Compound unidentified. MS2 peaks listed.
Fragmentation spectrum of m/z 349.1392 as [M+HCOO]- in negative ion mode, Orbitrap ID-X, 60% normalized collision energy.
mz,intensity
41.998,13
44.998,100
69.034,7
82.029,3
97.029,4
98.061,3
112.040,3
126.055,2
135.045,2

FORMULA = C16H20N2O4
GROUPS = amide; alcohol; furan
SMILES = Cc1noc(C)c1CC(=O)NCC1(O)CCCc2occc21
